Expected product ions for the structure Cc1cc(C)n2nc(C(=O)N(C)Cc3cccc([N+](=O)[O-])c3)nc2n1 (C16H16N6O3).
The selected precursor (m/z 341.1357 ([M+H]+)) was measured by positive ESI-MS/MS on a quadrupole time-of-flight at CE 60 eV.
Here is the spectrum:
tall	89.0389 [C7H5+] 90.0469 [C7H6+]
medium	107.0610 [C6H7N2+] 136.0399 [C7H6NO2+] 175.0620 [C8H7N4O+]
short	78.0468 [C6H6+] 93.0455 120.0562
CCS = 178.0
